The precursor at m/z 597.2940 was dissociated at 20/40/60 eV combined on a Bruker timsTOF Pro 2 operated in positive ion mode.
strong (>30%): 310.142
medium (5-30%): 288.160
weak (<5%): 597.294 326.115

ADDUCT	[2M+Na]+
NEUTRAL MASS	287.1521
FORMULA	C17H21NO3
FRAGMENTS	310.142 C17H21NNaO3+
